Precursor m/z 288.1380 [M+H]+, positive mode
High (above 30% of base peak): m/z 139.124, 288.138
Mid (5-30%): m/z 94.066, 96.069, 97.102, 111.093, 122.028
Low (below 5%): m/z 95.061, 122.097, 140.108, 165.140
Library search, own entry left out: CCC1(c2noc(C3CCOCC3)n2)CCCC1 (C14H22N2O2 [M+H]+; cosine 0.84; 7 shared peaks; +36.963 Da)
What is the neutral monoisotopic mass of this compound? 287.1304
Neutral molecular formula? C12H21N3O3S
Which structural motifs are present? sulfonamide
Candidate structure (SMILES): CC(NS(C)(=O)=O)c1nc(C(C)(C)C2CCC2)no1
Putative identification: N-{1-[3-(2-cyclobutylpropan-2-yl)-1,2,4-oxadiazol-5-yl]ethyl}methanesulfonamide
Which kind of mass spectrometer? Bruker timsTOF Pro 2
Energy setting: 20/40/60 eV combined
Collision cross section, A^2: 162.6
